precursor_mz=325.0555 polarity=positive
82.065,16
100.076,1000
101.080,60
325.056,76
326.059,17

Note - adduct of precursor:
[M+H]+
Which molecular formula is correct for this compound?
C14H17BrN2O2
Q: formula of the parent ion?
C14H18BrN2O2+
Which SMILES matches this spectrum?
CC1OCCNC1C(=O)N1CCc2cc(Br)ccc21
Which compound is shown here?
5-bromo-1-[(2R,3S)-2-methylmorpholine-3-carbonyl]-2,3-dihydro-1H-indole
Instrument:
Bruker timsTOF Pro 2
CE:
20 eV
Collision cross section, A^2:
170.3
